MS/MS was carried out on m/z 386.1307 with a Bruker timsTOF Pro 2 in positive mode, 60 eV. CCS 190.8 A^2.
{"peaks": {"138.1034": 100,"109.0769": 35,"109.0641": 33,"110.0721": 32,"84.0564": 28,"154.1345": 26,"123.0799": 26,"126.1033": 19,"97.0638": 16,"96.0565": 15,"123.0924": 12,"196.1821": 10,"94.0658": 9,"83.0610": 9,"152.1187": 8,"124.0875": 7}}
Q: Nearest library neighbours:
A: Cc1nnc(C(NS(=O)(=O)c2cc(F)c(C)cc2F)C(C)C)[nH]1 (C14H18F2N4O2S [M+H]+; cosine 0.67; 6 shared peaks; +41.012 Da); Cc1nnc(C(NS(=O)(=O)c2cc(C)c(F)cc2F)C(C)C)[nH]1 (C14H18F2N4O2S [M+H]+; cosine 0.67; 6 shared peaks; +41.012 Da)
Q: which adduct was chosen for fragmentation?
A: [M+H]+
Q: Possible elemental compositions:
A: C12H19ClF3N7O2 (-1.7 ppm), C17H24ClN3O3S (+1.9 ppm), C10H18ClF6N7 (+4.6 ppm), C10H24ClF3N5O3P (-6.0 ppm), C12H21F6N3O2S (-6.3 ppm); 124 CHNOPSFCl formulas within 10 ppm
Q: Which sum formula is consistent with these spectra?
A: C17H24ClN3O3S
Q: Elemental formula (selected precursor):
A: C17H25ClN3O3S+
Q: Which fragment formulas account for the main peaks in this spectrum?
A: 154.1345 C8H16N3+, 138.1034 C7H12N3+, 126.1033 C6H12N3+, 123.0924 C7H11N2+, 109.0769 C6H9N2+
Q: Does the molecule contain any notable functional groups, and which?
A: phenol; sulfonamide; benzene ring; pyrazole; aryl chloride
Q: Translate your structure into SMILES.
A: c1nn(CCC(C)C)c(C(C)C)c1NS(=O)(=O)c1cccc(Cl)c1O
